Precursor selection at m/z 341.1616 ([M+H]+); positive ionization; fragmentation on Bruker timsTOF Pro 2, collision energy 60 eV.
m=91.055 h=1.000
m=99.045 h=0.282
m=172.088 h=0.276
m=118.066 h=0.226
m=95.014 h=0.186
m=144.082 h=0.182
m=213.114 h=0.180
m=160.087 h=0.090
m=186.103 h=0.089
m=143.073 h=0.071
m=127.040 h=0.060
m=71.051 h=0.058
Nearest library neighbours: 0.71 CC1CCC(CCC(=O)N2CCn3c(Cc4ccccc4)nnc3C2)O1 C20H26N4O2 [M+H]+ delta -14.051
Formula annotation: C18H20N4O3
Structural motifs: ester; amide; methoxy; benzene ring
Elucidated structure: COC(=O)C1CC1C(=O)N1CCn2c(Cc3ccccc3)nnc2C1
